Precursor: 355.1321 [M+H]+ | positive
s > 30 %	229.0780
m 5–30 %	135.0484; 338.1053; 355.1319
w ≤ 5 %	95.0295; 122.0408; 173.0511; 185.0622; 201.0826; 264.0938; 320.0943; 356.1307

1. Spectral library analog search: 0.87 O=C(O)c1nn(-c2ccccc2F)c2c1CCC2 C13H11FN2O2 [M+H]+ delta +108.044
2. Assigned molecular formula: C17H15FN6O2
3. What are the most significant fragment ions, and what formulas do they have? 338.1053 C17H13FN5O2+, 229.0780 C13H10FN2O+, 201.0826 C12H10FN2+
4. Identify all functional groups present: amide, benzene ring, pyrazole, aryl fluoride
5. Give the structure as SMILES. NC(=O)c1cc(NC(=O)c2nn(-c3ccccc3F)c3c2CCC3)[nH]n1
6. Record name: 5-[1-(2-fluorophenyl)-1H,4H,5H,6H-cyclopenta[c]pyrazole-3-amido]-1H-pyrazole-3-carboxamide
7. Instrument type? Bruker timsTOF Pro 2
8. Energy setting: 20/40/60 eV combined
9. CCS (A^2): 188.4
